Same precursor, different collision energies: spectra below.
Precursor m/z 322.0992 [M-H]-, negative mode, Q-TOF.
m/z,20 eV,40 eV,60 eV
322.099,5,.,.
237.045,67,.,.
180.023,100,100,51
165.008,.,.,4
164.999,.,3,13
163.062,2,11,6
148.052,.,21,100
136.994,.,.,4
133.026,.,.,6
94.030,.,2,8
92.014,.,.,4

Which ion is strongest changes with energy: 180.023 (C7H6N3OS-) at the low end, 148.052 (C7H6N3O-) at the high end.
Which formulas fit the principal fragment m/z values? 237.045 C9H9N4O2S-; 180.023 C7H6N3OS-; 148.052 C7H6N3O-
Neutral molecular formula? C13H17N5O3S
Inferred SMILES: CC(C)NC(=O)NC(=O)CSc1nnc(-c2ccco2)n1C
Name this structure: 1-(2-{[5-(furan-2-yl)-4-methyl-4H-1,2,4-triazol-3-yl]sulfanyl}acetyl)-3-(propan-2-yl)urea
